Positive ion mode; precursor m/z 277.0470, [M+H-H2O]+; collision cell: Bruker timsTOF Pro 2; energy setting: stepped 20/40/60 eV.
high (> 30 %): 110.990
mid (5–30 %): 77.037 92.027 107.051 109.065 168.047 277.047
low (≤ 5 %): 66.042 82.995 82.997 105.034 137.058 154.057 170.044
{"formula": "C13H14N2O2S2", "groups": "amide, thiophene", "smiles": "c1csc(C(=O)NC(C)CNC(=O)c2cccs2)c1", "name": "N-{1-[(thiophen-2-yl)formamido]propan-2-yl}thiophene-2-carboxamide"}
